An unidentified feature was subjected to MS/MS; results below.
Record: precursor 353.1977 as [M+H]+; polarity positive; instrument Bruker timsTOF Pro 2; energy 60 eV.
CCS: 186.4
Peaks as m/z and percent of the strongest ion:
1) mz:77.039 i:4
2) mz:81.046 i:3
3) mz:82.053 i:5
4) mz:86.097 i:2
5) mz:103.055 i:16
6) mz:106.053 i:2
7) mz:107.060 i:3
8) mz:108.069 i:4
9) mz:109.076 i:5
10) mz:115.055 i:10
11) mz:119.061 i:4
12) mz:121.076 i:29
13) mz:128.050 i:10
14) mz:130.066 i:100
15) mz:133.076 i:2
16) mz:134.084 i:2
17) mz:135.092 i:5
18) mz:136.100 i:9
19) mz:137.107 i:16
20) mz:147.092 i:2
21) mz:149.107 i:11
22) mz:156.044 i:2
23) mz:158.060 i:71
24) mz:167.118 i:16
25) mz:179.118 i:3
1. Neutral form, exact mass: 352.1899
2. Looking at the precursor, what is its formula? C20H25N4O2+
3. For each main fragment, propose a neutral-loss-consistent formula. 158.060 C10H8NO+; 130.066 C9H8N+; 121.076 C7H9N2+
4. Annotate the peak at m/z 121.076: C7H9N2+
5. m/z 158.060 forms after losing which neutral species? C10H17N3O
6. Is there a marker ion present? 77.039 = phenyl
7. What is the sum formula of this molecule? C20H24N4O2
8. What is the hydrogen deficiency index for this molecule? 11
9. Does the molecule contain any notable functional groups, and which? phenol; secondary amine; benzene ring; pyridine; imidazole
10. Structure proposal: CCn1ccnc1C1OCCC1CNCc1cc2ccccc2nc1O
